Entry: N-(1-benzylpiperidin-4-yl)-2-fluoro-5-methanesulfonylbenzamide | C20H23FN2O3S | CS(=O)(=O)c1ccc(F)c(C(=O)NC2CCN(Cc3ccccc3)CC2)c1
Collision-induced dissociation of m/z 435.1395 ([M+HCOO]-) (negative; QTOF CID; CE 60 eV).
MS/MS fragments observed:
-----
63.9610|0.03 "O2S-";
78.9851|0.45 "CH3O2S-";
94.0213|0.04;
110.0167|0.49;
153.0012|0.36 "C7H5O2S-";
157.9842|0.32 "C6H3FO2S-";
173.0079|1.00 "C7H6FO2S-"
-----
